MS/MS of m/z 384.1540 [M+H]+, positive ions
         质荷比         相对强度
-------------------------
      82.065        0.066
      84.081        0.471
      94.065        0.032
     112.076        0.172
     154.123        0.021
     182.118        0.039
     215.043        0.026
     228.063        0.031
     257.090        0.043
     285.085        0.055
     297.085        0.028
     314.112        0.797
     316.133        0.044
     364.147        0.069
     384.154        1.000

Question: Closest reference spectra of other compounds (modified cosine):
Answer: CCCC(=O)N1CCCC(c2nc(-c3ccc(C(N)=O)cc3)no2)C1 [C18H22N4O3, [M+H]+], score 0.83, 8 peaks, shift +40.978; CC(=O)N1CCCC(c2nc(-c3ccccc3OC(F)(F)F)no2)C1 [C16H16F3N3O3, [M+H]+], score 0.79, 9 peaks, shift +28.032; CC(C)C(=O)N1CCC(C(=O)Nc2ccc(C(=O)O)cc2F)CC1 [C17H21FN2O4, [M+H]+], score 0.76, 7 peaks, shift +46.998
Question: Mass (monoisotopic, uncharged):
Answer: 383.1457
Question: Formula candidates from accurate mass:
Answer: C18H20F3N3O3 (+2.7 ppm), C12H22F5N3O5 (-3.2 ppm), C10H25ClF3N7OS (-3.8 ppm); 99 CHNOPSFCl formulas within 10 ppm
Question: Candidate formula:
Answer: C18H20F3N3O3
Question: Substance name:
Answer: 1-(3-{3-[5-(difluoromethoxy)-2-fluorophenyl]-1,2,4-oxadiazol-5-yl}piperidin-1-yl)butan-1-one
Question: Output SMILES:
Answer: CCCC(=O)N1CCCC(c2nc(-c3cc(OC(F)F)ccc3F)no2)C1
Question: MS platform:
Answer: Bruker timsTOF Pro 2
Question: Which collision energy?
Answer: stepped 20/40/60 eV
Question: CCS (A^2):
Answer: 183.9
